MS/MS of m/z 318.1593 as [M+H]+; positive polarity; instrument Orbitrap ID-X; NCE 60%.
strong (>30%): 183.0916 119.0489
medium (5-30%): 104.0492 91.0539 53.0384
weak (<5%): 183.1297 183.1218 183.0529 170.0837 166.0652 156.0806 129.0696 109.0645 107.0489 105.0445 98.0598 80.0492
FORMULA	C20H19N3O
GROUPS	amide, benzene ring, pyrimidine
SMILES	Cc1ccccc1C(=O)NCCc1cnc(-c2ccccc2)nc1
